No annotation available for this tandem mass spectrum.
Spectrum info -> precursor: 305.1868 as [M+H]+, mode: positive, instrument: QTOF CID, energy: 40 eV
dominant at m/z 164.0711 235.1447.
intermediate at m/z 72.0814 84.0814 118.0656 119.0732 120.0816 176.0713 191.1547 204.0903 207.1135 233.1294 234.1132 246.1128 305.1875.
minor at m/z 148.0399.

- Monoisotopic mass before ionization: 304.1787
- What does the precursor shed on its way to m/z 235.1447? C4H6O
- Molecular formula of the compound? C17H24N2O3
- What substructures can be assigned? ester; tertiary amine; aniline nitrogen; benzene ring; piperazine
- What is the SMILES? CCN1CCN(c2ccc(C(=O)OC3CCOC3)cc2)CC1
- Which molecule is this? oxolan-3-yl 4-(4-ethylpiperazin-1-yl)benzoate
